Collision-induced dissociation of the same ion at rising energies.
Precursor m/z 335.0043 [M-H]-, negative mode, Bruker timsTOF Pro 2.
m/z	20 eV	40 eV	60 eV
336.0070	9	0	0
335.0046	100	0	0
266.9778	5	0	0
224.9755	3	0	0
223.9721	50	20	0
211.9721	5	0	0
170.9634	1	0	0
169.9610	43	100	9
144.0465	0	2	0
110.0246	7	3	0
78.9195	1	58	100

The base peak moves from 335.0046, C14H12BrN2O3-, at the lowest energy to 78.9195, Br-, at the highest.
Fragments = 223.9721 C9H7BrNO-, 169.9610 C6H5BrN-, 78.9195 Br-
Formula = C14H13BrN2O3
Smiles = O=C(CCNC(=O)c1ccco1)Nc1cccc(Br)c1
